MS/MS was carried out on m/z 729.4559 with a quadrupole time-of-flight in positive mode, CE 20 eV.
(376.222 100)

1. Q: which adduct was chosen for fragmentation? [2M+Na]+
2. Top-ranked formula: C19H27N7
3. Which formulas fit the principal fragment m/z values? 376.222 C19H27N7Na+
4. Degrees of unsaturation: 10
